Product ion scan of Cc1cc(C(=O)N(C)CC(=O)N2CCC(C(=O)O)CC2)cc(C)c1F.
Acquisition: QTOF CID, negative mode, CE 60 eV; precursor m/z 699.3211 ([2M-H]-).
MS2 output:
30-100%: 128.0715
5-30%: 194.0992; 305.1673
0-5%: 181.0980; 220.0780
